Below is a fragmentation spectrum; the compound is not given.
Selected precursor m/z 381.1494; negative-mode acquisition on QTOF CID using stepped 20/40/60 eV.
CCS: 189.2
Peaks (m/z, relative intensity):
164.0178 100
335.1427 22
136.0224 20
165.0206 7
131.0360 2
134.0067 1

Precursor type [M+HCOO]-; M(neutral) = 381.1494 - 44.9982 = 336.1512 Da.
49 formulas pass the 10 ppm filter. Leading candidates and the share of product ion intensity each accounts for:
C15H18F2N6O +0.5 ppm, 95%
C17H24N2O3S +1.3 ppm, 100%
C17H22ClFN4 -1.5 ppm, 95%
C14H22F2N2O5 +4.5 ppm, 100%
Fragment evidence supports C17H24N2O3S and C14H22F2N2O5 equally; accepted formula C17H24N2O3S at +1.3 ppm with RDBE 7.
Interpretation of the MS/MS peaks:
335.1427 C17H23N2O3S-, loss of formic acid from the adduct (CH2O2)
164.0178 C8H6NOS-, loss of C10H19NO4
136.0224 C7H6NS-, loss of C11H19NO5
Each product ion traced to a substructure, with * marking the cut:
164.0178 *N1C(=O)CSc2ccccc21
Candidate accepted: O=C1CSc2ccccc2N1CCC(=O)NCC(C)(O)C(C)C, C17H24N2O3S.
